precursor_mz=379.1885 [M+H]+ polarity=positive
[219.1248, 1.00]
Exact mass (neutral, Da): 378.1804. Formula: C20H22N6O2. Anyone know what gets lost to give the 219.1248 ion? C9H8N2O. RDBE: 13. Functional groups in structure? amide; tertiary amine; benzene ring; piperazine. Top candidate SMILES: Cc1ccc(-c2noc(CN3CCN(C(=O)c4cnc(C)cn4)CC3)n2)cc1. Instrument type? Bruker timsTOF Pro 2. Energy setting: 20 eV. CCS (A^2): 200.4.
